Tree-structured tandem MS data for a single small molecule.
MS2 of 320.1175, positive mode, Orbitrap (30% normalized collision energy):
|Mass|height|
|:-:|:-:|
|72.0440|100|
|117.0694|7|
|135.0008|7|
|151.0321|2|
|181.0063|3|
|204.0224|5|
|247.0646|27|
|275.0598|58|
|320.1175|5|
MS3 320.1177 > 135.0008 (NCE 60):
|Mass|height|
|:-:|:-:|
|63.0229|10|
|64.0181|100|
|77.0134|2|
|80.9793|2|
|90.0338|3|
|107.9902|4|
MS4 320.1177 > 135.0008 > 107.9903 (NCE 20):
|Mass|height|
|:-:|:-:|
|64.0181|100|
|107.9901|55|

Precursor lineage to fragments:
C14H18N5O2S+ -(C8H15N3O2)-> C6H3N2S+ -(CHN)-> C5H2NS+
ADDUCT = [M+H]+
FORMULA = C14H17N5O2S
SMILES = CN(C)C(=O)N1CCN(C(=O)c2ncnc3ccsc23)CC1
